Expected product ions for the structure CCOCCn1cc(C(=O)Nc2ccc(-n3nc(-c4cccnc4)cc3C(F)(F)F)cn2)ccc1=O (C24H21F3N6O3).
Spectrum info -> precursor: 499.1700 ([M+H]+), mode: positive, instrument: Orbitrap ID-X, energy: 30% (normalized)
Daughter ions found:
tall	194.081 [C10H12NO3+]
medium	453.128 [C22H16F3N6O2+], 122.060 [C7H8NO+]
short	499.169 [C24H22F3N6O3+], 168.102 [C9H14NO2+], 138.055 [C7H8NO2+], 122.024 [C6H4NO2+]
